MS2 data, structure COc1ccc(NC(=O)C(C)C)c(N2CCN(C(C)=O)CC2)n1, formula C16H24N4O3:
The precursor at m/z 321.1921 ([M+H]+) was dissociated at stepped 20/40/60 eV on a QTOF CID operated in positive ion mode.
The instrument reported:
{"peaks": [[136.0512,0.04],[150.0672,0.06],[151.0748,0.19],[166.0985,0.17],[175.0743,0.04],[177.0901,0.04],[188.0824,0.03],[190.0976,0.06],[192.1147,0.06],[208.1090,0.04],[209.1406,0.21],[233.1405,0.03],[236.1405,0.07],[251.1513,0.58],[260.1281,0.20],[261.1719,0.05],[279.1826,0.16],[303.1824,0.04],[321.1930,1.00]]}
